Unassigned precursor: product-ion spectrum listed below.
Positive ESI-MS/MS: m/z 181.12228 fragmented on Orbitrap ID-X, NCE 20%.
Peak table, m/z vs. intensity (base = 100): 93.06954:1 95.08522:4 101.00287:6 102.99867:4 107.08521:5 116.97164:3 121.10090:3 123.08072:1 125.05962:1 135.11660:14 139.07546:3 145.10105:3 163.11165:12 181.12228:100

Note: [M+H]+ assumed; M = 181.12228 - 1.0073 = 180.1150 Da.
2 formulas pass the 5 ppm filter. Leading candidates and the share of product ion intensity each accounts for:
C11H16O2 -0.1 ppm, 74%
C6H17ClN4 +4.6 ppm, 0%
The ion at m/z 135.11660 discriminates the candidates: C11H16O2 gives C10H15+, while C6H17ClN4 offers no subformula.
Going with C11H16O2 here - most fragments fit it, -0.1 ppm off, RDBE 4.
My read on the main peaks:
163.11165 C11H15O+, loss of water (H2O)
135.11660 C10H15+, loss of formic acid (or H2O + CO) (CH2O2)
121.10090 C9H13+, loss of C2H4O2
107.08521 C8H11+, loss of C3H6O2
95.08522 C7H11+, loss of C4H6O2
Annotation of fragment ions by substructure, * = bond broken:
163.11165 *C(=O)C=C1C(*)(C)CCCC1(C)C
135.11660 *C=C1C(*)(C)CCCC1(C)C
Q: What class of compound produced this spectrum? Organoheterocyclic compounds > Benzofurans
Natural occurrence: Nicotiana tabacum, Vitis vinifera and 4 more
Output: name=Dihydroactinidiolide; formula=C11H16O2; smiles=CC1(C)CCCC2(C)OC(=O)C=C12
Stereoisomers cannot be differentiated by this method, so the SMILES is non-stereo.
